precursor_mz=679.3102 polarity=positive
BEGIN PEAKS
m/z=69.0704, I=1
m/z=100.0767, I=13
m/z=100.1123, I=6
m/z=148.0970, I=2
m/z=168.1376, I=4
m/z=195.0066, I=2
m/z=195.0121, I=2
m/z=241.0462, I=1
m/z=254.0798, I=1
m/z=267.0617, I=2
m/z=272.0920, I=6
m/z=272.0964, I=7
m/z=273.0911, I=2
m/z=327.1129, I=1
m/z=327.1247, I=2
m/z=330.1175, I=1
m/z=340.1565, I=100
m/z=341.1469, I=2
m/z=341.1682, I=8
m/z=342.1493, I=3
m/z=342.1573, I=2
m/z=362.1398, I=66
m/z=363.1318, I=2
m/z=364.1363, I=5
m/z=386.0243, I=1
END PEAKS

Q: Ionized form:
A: [2M+H]+
Q: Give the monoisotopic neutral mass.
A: 339.1504
Q: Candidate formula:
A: C17H25NO4S
Q: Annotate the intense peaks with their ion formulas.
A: 340.1565 C17H26NO4S+; 272.0964 C12H18NO4S+; 100.0767 C5H10NO+
Q: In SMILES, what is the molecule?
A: CC(C1CC1)N(C)C(=O)CCCOc1ccc(S(C)(=O)=O)cc1
Q: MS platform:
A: Bruker timsTOF Pro 2
Q: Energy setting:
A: stepped 20/40/60 eV
Q: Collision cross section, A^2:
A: 246.9
